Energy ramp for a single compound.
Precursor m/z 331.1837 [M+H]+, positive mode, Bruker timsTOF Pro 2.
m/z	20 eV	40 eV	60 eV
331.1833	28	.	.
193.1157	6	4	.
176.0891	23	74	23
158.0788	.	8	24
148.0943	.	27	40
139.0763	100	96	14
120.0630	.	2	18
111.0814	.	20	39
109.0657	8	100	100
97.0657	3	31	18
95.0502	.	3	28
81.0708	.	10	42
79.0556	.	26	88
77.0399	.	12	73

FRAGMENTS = 176.0891 C8H12F2NO+, 158.0788 C8H10F2N+, 148.0943 C7H12F2N+, 120.0630 C5H8F2N+, 111.0814 C7H11O+, 97.0657 C6H9O+, 81.0708 C6H9+
FORMULA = C16H24F2N2O3
SMILES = COCC(NC(=O)C1CCN(CC(F)F)CC1)c1ccc(C)o1
